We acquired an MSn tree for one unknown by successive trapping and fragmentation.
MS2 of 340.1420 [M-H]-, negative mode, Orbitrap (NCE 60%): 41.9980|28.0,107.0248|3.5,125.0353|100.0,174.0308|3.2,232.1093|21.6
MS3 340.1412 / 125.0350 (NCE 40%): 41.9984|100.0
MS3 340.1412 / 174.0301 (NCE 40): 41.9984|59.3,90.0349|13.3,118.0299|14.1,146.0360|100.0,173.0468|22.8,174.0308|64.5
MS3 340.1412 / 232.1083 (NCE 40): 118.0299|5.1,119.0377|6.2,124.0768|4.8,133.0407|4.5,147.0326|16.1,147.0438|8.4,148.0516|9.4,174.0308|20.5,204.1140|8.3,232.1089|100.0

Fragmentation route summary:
C17H18N5O3-, minus C9H14N2O gives C8H4N3O2-
C17H18N5O3-, minus C5H4N2O gives C12H14N3O2-
1. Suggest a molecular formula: C17H19N5O3
2. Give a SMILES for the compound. Cc1cc(=O)nc(-n2nc(-c3ccco3)cc2NC(=O)C(C)(C)C)[nH]1
